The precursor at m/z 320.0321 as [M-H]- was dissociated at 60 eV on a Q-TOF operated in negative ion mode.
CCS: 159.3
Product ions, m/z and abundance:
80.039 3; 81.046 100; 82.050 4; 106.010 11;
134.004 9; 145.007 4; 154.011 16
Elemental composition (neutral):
C11H10F3N3O3S
Annotated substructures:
phenol; aniline nitrogen; sulfonamide; benzene ring; pyrazole; trifluoromethyl
Inferred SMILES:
FC(F)(F)c1ccc(O)c(NS(=O)(=O)c2cn[nH]c2C)c1
